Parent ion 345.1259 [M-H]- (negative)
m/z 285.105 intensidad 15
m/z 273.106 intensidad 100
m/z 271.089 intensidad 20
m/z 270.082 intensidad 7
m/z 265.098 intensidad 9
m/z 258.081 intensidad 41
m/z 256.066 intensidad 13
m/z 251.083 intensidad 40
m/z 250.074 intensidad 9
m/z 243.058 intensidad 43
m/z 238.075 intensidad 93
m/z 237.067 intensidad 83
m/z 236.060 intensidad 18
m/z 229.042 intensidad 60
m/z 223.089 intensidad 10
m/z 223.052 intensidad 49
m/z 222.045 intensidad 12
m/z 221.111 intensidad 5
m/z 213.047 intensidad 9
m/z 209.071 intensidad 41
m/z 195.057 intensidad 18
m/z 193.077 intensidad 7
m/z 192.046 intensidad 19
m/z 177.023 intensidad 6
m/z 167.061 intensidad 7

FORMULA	C18H19FN2O4
FRAGMENTS	273.106 C15H14FN2O2-, 258.081 C14H11FN2O2-, 243.058 C13H8FN2O2-, 238.075 C14H10N2O2-, 237.067 C14H9N2O2-
SMILES	COc1cc(F)c(C=Cc2ncc(C(=O)O)c(C(C)C)n2)cc1OC
INSTRUMENT	Bruker timsTOF Pro 2
COLLISION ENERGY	40 eV
CCS	197.4
